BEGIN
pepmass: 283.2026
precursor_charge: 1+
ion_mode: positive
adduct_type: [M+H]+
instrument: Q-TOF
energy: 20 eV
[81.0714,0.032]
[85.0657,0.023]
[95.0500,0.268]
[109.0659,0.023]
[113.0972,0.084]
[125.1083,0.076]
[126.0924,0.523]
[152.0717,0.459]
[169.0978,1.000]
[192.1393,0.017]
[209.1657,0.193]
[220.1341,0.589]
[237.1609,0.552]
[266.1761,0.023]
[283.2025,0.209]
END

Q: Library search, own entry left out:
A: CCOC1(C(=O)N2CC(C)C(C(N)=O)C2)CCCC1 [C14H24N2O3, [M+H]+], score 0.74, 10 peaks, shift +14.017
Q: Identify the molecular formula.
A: C15H26N2O3
Q: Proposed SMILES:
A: CCOC1(C(=O)NC2CCCC(C(N)=O)C2)CCCC1
